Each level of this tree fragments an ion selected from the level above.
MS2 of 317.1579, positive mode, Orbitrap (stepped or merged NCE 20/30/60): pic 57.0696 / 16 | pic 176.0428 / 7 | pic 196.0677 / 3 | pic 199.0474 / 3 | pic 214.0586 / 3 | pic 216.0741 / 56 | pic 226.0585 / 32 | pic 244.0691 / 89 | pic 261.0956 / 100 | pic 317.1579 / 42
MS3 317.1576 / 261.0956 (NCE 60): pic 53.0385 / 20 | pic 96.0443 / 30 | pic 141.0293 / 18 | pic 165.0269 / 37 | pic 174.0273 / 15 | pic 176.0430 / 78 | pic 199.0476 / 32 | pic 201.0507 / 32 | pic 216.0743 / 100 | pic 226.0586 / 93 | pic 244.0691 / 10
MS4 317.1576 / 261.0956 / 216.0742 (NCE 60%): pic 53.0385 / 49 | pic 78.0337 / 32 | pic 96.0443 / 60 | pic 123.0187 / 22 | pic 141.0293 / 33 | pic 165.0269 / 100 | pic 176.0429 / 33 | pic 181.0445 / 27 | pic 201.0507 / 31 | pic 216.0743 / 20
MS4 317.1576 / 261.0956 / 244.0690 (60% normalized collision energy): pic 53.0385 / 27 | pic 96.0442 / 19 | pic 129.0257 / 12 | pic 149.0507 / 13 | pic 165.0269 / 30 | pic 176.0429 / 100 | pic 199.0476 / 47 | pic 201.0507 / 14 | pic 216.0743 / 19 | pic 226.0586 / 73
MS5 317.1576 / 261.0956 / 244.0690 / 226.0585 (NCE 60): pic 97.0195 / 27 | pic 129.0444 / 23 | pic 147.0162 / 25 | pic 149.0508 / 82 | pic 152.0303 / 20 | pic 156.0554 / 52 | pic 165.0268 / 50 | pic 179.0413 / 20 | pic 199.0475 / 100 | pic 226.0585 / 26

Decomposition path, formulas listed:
C14H20F3N4O+, minus C4H8 gives C10H12F3N4O+, minus CH3NO gives C9H9F3N3+
C14H20F3N4O+, minus C4H8 gives C10H12F3N4O+, minus H3N gives C10H9F3N3O+, minus H2O gives C10H7F3N3+
ADDUCT: [M+H]+
FORMULA: C14H19F3N4O
SMILES: CC(C)(C)NC(=O)C1CCN(c2nccc(C(F)(F)F)n2)C1
NAME: N-tert-butyl-1-[4-(trifluoromethyl)pyrimidin-2-yl]pyrrolidine-3-carboxamide
